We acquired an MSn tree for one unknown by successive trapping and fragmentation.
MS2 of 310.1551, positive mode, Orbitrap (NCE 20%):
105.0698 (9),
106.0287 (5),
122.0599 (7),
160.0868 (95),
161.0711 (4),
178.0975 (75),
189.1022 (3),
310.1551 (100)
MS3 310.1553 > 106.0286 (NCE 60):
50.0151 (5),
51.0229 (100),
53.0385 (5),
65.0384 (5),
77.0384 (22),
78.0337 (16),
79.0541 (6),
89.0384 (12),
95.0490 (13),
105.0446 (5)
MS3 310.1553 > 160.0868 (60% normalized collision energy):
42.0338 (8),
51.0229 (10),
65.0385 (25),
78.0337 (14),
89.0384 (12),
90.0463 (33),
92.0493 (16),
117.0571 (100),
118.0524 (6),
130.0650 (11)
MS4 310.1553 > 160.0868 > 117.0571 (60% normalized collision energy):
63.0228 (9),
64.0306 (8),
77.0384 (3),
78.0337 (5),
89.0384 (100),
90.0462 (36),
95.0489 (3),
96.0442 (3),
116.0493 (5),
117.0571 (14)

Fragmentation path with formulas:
C18H20N3O2+ -(C12H16N2O)-> C6H4NO+
C18H20N3O2+ -(C9H10O2)-> C9H10N3+ -(CH3N2)-> C8H7N+
1. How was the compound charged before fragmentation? [M+H]+
2. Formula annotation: C18H19N3O2
3. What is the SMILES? CC1=NN(C(=O)Cc2ccc(C)cc2)C(O)(c2cccnc2)C1
